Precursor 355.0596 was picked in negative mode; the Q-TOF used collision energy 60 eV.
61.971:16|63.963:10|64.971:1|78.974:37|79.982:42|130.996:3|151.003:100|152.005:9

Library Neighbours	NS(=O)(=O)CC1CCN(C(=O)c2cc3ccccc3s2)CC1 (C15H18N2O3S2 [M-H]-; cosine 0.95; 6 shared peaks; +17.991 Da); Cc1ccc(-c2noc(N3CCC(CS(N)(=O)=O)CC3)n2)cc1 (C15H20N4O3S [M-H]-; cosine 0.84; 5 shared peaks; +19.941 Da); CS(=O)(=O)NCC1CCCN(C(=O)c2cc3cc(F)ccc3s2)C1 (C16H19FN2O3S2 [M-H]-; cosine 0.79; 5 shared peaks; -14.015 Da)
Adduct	[M-H]-
Candidate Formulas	C15H17FN2O3S2 (+1.2 ppm), C12H18F6OS2 (-9.7 ppm), C11H13N6O6P (+9.7 ppm); 147 CHNOPSFCl formulas within 10 ppm
Formula	C15H17FN2O3S2
Precursor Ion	C15H16FN2O3S2-
Fragments	151.003 C8H4FS-, 79.982 H2NO2S-, 78.974 HNO2S-, 63.963 O2S-, 61.971 NOS-
Smiles	NS(=O)(=O)CC1CCCN(C(=O)c2cc3c(F)cccc3s2)C1
